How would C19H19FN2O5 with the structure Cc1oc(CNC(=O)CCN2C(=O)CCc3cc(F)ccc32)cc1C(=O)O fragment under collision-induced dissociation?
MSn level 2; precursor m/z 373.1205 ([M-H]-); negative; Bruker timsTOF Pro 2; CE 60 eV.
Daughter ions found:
142.0292 [135] [C9H4NO-] 159.0564 [116] [C9H7N2O-] 162.0367 [188] [C9H5FNO-] 164.0526 [1000] [C9H7FNO-] 164.0757 [142] [C9H9FN2-]
